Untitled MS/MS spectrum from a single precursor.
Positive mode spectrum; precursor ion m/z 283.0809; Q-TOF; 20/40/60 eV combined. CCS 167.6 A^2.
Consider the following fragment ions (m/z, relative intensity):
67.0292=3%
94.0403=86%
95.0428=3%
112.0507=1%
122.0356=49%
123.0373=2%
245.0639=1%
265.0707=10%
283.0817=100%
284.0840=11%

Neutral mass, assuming [M+H]+: 283.0809 - 1.0073 = 282.0736 Da.
Formula: C12H9F3N4O, +2.8 ppm, RDBE 9 (one of 38 candidates at 10 ppm).
Working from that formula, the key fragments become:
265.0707 C12H8F3N4+, loss of water (H2O)
122.0356 C5H4N3O+, loss of C7H6F3N
94.0403 C4H4N3+, loss of C8H6F3NO
These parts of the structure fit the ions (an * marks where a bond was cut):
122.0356 *C(=O)c1nccnc1N
94.0403 *c1nccnc1N
Structure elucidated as Nc1nccnc1C(=O)Nc1cccc(C(F)(F)F)c1; its formula is C12H9F3N4O.
